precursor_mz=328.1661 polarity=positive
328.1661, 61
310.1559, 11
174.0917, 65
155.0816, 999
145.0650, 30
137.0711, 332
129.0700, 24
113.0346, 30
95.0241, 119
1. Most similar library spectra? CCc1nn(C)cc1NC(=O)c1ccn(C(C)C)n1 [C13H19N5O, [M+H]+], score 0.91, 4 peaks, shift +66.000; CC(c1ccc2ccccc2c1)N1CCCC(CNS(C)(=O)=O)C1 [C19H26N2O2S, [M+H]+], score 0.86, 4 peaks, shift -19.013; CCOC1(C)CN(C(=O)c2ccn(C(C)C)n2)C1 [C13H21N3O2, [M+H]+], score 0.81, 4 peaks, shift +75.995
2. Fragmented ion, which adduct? [M+H]+
3. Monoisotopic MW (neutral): 327.1583
4. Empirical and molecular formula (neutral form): C18H21N3O3
5. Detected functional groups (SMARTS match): carboxylic acid, amide, benzene ring, pyrrolidine, pyrazole
6. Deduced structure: CC(C)n1ccc(C(=O)N2CC(C(=O)O)C(c3ccccc3)C2)n1
7. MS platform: Orbitrap ID-X
8. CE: 30% (normalized)
